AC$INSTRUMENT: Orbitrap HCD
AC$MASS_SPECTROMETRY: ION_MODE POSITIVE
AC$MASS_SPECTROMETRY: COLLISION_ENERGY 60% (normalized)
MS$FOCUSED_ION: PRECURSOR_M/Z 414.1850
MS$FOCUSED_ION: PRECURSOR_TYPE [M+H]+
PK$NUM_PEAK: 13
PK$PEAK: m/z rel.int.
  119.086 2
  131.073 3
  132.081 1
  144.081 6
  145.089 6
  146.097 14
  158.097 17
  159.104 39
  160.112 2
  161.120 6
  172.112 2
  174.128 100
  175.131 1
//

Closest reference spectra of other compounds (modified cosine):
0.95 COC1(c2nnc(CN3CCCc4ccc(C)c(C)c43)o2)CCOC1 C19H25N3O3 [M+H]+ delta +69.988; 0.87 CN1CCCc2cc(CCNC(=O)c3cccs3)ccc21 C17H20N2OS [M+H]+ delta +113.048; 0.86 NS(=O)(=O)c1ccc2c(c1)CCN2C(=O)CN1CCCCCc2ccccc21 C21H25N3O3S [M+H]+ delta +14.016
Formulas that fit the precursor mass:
C14H26ClF6N5 (-0.9 ppm), C22H27N3O3S (+1.0 ppm), C16H28N7O2PS (+3.5 ppm); 57 CHNOPSFCl formulas within 5 ppm
Anyone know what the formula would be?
C22H27N3O3S
Peak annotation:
174.128 C12H16N+, 159.104 C11H13N+, 158.097 C11H12N+, 146.097 C10H12N+, 145.089 C10H11N+
Report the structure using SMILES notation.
N1(C(=O)CN2CCCc3c(C)cc(C)cc32)c2ccc(S(N)(=O)=O)cc2CC1C
